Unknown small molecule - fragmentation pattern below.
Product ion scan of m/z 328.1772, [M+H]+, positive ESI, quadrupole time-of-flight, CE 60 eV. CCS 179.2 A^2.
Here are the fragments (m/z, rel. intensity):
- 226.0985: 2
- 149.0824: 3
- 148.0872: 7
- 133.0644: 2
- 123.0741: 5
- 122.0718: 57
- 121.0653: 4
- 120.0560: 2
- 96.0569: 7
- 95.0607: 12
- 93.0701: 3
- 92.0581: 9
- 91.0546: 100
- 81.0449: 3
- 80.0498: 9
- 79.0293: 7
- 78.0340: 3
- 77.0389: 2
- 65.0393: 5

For [M+H]+ the neutral molecule weighs 328.1772 - 1.0073 = 327.1699.
We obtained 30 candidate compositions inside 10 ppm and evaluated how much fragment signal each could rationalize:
C17H21N5O2 +1.2 ppm, 100%
C14H22FN5O3 -2.3 ppm, 100%
C14H25N5O2S -9.1 ppm, 99%
Candidate C17H21N5O2 preferred (+1.2 ppm, RDBE 10); candidates such as C14H22FN5O3 achieve the same coverage only with more heteroatom kinds.
Candidate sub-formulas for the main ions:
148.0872 C8H10N3+, loss of C9H12N2O2
122.0718 C6H8N3+, loss of C11H14N2O2
96.0569 C4H6N3+, loss of C13H16N2O2
95.0607 C5H7N2+, loss of C12H15N3O2
91.0546 C7H7+, loss of C10H15N5O2; benzyl/tropylium
80.0498 C5H6N+, loss of C12H16N4O2
79.0293 C4H3N2+, loss of C13H19N3O2
Annotated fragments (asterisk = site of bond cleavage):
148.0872 *CCN(CC*)c1ncccn1
96.0569 *N(*)c1ncccn1
91.0546 *Cc1ccccc1*
79.0293 *c1ncccn1
Everything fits N-[(2-methoxyphenyl)methyl]-4-(pyrimidin-2-yl)piperazine-1-carboxamide, C17H21N5O2, SMILES COc1ccccc1CNC(=O)N1CCN(c2ncccn2)CC1.
